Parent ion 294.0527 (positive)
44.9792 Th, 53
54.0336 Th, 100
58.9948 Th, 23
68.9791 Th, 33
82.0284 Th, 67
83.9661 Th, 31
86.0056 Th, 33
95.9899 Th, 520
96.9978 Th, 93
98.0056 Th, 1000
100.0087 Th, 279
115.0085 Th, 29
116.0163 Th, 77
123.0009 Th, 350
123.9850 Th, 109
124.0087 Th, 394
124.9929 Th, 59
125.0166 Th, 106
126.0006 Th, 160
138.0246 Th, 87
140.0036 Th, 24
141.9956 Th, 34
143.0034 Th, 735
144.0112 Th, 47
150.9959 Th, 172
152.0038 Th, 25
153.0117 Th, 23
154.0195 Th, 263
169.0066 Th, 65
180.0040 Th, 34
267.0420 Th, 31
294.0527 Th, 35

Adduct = [M+H]+
Formula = C10H10F3N3O2S
Fragments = 150.9959 C6H3N2OS+, 124.0087 C5H4N2S+, 123.0009 C5H3N2S+
Smiles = CC(O)(CNC(=O)c1csc2cncn12)C(F)(F)F
Instrument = Orbitrap ID-X
Collision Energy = 60% (normalized)
